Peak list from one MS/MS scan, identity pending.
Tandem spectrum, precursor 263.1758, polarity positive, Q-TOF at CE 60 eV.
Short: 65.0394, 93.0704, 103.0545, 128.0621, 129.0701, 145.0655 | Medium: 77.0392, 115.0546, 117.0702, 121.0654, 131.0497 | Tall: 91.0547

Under [M+H]+, neutral M equals 263.1758 - 1.0073 = 262.1685 Da.
Considering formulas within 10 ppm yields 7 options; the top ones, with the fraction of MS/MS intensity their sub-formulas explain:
C8H22N8S -1.1 ppm, 4%
C15H22N2O2 +1.5 ppm, 100%
C10H23ClN6 +4.8 ppm, 12%
C8H19FN8O +7.4 ppm, 23%
Fragment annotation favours C15H22N2O2, with a +1.5 ppm error and RDBE of 6.
Which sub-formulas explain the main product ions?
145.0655 C10H9O+, loss of C5H14N2O
131.0497 C9H7O+, loss of C6H16N2O
128.0621 C10H8+, loss of C5H15N2O2
121.0654 C8H9O+, loss of C7H14N2O
117.0702 C9H9+, loss of C6H14N2O2
115.0546 C9H7+, loss of C6H16N2O2
103.0545 C8H7+, loss of C7H16N2O2
91.0547 C7H7+, loss of C8H16N2O2; benzyl/tropylium
77.0392 C6H5+, loss of C9H18N2O2; phenyl
Fragment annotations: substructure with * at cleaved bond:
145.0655 *CC(*)Cc1ccccc1OC
131.0497 *C(*)Cc1ccccc1OC
121.0654 *Cc1ccccc1OC
91.0547 *Cc1ccccc1*
Spectrum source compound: CCNC(=O)N1CCCC1Cc1ccccc1OC, C15H22N2O2.
